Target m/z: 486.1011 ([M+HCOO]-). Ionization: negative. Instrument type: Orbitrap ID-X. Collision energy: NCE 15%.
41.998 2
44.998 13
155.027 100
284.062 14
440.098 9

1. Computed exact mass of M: 441.1026
2. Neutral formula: C21H20ClN5O2S
3. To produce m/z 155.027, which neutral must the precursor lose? C14H13N5O3S
4. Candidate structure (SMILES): Cc1cc(C)c(OCC(=O)NCc2ccc(-c3nn4c(C)nnc4s3)cc2)c(Cl)c1
